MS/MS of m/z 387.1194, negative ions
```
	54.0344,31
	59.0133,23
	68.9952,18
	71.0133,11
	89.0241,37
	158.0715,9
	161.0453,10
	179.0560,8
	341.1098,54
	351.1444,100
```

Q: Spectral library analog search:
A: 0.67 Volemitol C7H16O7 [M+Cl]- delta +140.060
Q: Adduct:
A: [M+Cl]-
Q: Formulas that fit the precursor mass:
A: C15H24N6S2 (-1.1 ppm), C11H21FN6O6 (-1.9 ppm), C11H24ClF3N4O3 (+3.1 ppm), C17H19F3N4O (-3.1 ppm), C19H22F2O4 (+3.9 ppm); 30 CHNOPSFCl formulas within 5 ppm
Q: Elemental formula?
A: C17H19F3N4O
Q: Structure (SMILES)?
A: Cn1nc(-c2cccnc2)cc1C(=O)NC1(C(F)(F)F)CCCCC1
Q: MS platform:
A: Orbitrap ID-X
Q: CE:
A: NCE 15/20/60 merged
